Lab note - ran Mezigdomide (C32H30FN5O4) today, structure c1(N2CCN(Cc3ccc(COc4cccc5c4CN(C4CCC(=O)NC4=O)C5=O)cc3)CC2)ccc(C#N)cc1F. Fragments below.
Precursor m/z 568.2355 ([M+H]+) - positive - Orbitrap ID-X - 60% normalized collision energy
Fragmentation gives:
78.0462(8) / 91.0540(9) /
103.0542(7) / 104.0619(100) /
105.0697(25) / 163.0667(32) /
166.0779(6) / 179.0858(7) /
181.1014(10) / 186.0916(23) /
207.0807(7) / 209.0965(33) /
224.1075(8) / 235.0759(27) /
252.1026(23) / 290.1188(8)
